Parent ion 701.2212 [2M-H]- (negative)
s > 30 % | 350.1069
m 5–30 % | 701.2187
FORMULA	C17H21NO5S
FRAGMENTS	350.1069 C17H20NO5S-
INSTRUMENT	Bruker timsTOF Pro 2
COLLISION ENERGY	20 eV
CCS	252.4
